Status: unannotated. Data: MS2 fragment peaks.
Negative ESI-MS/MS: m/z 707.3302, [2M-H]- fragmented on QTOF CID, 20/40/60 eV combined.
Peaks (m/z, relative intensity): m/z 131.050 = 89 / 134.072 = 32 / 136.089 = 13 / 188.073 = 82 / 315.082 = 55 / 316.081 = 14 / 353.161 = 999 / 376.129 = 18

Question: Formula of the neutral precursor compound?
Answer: C19H22N4O3
Question: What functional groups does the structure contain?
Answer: amide; benzene ring; furan
Question: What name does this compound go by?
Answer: N,3-dimethyl-N-{[(2S,3S)-3-(3-methyl-1H-1,2,4-triazol-5-yl)oxolan-2-yl]methyl}-1-benzofuran-2-carboxamide
Question: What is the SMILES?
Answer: Cc1n[nH]c(C2CCOC2CN(C)C(=O)c2oc3ccccc3c2C)n1
